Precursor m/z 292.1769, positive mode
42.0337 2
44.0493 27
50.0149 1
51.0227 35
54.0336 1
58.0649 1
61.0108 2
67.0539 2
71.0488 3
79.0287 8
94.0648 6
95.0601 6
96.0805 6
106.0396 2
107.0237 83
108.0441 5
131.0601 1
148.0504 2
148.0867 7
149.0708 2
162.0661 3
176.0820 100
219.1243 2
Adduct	[M+H]+
Candidate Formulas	C14H21N5O2 (+0.3 ppm), C11H22FN5O3 (-3.6 ppm), C13H25NO6 (+4.9 ppm); 6 CHNOPSFCl formulas within 5 ppm
Formula	C14H21N5O2
Smiles	C1CC(NC(=O)c2ccnnc2)CCN1CC(=O)N(C)C
Instrument	Orbitrap ID-X
Collision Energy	60% (normalized)
